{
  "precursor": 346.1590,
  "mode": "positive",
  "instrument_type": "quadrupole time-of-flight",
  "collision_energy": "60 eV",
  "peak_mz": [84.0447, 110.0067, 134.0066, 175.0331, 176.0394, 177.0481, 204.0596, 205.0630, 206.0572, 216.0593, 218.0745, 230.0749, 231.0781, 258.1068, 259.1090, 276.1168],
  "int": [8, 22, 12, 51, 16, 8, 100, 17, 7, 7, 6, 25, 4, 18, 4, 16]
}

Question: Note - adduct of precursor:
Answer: [M+H]+
Question: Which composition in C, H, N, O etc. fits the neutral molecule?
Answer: C18H23N3O2S
Question: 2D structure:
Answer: Cc1cc(N2CCC(OC3CCOC3)CC2)nc(-c2cccs2)n1
